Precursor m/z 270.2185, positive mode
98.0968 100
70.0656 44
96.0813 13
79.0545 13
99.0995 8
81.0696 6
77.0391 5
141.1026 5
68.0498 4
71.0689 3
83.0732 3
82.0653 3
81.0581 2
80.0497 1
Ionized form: [M+H]+
Candidate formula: C14H27N3O2
Fragment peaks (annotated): 98.0968 C6H12N+; 96.0813 C6H10N+; 81.0696 C6H9+; 79.0545 C6H7+; 70.0656 C4H8N+
Suggested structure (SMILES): COCCC1(CNC(=O)NC2CCCN(C)C2)CC1
Which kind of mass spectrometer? Bruker timsTOF Pro 2
Which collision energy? 60 eV
CCS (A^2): 165.3
